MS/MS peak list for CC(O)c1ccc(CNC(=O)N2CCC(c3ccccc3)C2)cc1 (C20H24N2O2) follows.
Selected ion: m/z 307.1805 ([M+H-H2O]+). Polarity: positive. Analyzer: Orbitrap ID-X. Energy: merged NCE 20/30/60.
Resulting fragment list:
strong, 30-100% | 148.1117 [C10H14N+]	307.1806 [C20H23N2O+]	131.0852 [C10H11+]	91.0539 [C7H7+]	146.0960 [C10H12N+]	73.0645	129.0695 [C10H9+]
medium, 5-30% | 174.0910 [C11H12NO+]
